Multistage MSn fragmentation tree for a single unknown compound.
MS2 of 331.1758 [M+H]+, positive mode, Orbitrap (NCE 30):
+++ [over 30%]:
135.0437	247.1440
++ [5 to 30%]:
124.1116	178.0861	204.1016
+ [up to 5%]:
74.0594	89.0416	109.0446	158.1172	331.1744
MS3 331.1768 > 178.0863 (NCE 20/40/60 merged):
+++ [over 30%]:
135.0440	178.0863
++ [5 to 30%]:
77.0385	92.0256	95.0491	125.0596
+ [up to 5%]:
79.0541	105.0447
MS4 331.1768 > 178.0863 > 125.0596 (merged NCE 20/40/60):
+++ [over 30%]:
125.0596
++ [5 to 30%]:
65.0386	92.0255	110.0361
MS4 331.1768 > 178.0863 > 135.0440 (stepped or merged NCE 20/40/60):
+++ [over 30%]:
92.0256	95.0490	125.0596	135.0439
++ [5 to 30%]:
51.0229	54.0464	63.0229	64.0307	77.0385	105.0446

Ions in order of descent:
C17H23N4O3+ -(C7H11N3O)-> C10H12NO2+ -(C3H3N)-> C7H9O2+
C17H23N4O3+ -(C7H11N3O)-> C10H12NO2+ -(C2H5N)-> C8H7O2+
1. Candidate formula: C17H22N4O3
2. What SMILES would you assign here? COc1cccc(C(=O)N2CCN(C(C)c3nc(C)no3)CC2)c1
